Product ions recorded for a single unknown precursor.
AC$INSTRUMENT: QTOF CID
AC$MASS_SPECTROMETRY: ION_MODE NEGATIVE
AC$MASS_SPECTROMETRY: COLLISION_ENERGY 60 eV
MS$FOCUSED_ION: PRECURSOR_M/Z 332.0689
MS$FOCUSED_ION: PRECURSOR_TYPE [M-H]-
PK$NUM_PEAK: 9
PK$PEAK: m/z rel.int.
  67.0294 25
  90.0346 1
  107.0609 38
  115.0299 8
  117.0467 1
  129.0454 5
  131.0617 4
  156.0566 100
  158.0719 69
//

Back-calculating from [M-H]-, 332.0689 + 1.0073 yields a neutral mass of 333.0762 Da.
Mass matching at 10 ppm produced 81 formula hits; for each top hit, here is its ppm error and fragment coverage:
C11H8F5N7 +0.1 ppm, 100%
C15H12FN3O5 +0.2 ppm, 100%
C13H14F3N3O2S +0.9 ppm, 100%
C11H11N9O2S +1.6 ppm, 100%
C18H11N3O4 +3.7 ppm, 100%
Explained-intensity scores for C13H14F3N3O2S and C11H8F5N7 are indistinguishable; the molecular formula is C13H14F3N3O2S (+0.9 ppm, RDBE 7).
Reading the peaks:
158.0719 C9H8N3-, loss of C4H5F3O2S
156.0566 C9H6N3-, loss of C4H7F3O2S
67.0294 C3H3N2-, loss of C10H10F3NO2S
Formula C13H14F3N3O2S - structure O=S(=O)(CCCC(F)(F)F)Nc1cccc(-n2ccnc2)c1.
